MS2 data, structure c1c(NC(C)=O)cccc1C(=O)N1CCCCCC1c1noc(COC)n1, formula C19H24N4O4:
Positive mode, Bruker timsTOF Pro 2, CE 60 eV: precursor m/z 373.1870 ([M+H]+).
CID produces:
- Major [over 30%]: 92.049 [C6H6N+]; 134.060 [C8H8NO+]; 162.056 [C9H8NO2+]
- Moderate [5 to 30%]: 65.039 [C5H5+]; 79.054 [C6H7+]; 93.034 [C6H5O+]; 106.065 [C7H8N+]
- Minor [up to 5%]: 77.039 [C6H5+]
Collision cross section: 189.1
